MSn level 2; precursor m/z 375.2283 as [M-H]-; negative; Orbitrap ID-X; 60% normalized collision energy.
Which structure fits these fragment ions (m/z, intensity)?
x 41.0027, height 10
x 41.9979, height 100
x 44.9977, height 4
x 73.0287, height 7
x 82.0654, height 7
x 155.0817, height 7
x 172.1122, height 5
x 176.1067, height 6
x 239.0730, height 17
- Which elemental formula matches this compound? C21H32N2O4
- Structure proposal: CC(C)CC(NC(=O)c1ccc(C(C)(C)C)cc1)C(=O)NCCC(=O)OC
